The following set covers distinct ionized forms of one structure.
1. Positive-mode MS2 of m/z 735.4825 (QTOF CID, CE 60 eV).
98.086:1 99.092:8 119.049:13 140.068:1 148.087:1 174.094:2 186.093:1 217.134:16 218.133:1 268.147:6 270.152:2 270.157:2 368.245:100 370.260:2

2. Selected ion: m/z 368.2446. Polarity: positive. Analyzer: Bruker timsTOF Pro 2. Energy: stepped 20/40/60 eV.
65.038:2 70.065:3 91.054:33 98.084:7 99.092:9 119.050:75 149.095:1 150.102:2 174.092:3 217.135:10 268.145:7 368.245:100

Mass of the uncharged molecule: 367.2376 from 735.4825 as [2M+H]+, 367.2373 from 368.2446 as [M+H]+.
Top-ranked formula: C21H29N5O. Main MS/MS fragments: from the [2M+H]+ precursor, 368.245 C21H30N5O+, 268.147 C16H18N3O+, 217.134 C13H17N2O+, 119.049 C8H7O+, 99.092 C5H11N2+. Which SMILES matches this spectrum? c1cc(CN2CCN(C)CC2)cc(C(=O)N2CCCC(c3ccn[nH]3)C2)c1. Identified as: 1-methyl-4-({3-[3-(1H-pyrazol-5-yl)piperidine-1-carbonyl]phenyl}methyl)piperazine.
